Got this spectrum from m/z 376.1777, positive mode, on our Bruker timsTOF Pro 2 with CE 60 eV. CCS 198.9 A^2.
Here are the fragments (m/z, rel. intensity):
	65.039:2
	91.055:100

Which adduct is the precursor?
[M+H]+
Formula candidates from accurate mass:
C21H21N5O2 (+2.4 ppm), C11H27F2N7OS2 (+4.7 ppm), C15H29ClF3N3S (-5.0 ppm); 72 CHNOPSFCl formulas within 10 ppm
Give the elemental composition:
C21H21N5O2
Write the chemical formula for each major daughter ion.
91.055 C7H7+
Is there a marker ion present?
91.055 = benzyl/tropylium
Q: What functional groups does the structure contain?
methoxy; benzene ring; pyrimidine
Connectivity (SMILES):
COc1cc(CNc2cc(C)nc3ncnn23)ccc1OCc1ccccc1
